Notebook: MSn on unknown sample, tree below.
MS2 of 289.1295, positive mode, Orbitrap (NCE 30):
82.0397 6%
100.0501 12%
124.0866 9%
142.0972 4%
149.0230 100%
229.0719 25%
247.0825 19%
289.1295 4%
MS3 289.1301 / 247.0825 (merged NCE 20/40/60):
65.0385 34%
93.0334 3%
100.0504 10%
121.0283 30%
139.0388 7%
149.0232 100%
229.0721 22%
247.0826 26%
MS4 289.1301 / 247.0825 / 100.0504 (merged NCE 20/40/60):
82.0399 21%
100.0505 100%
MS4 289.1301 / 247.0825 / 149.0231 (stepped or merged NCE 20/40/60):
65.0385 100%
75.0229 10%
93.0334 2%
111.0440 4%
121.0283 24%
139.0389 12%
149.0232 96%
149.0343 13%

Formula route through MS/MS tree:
C14H17N4O3+, minus C3H6 gives C11H11N4O3+, minus C3H6N4 gives C8H5O3+
Precursor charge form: [M+H]+
Formula: C14H16N4O3
Can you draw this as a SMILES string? CC(C)n1ncnc1CNC(=O)c1cccc(C(=O)O)c1
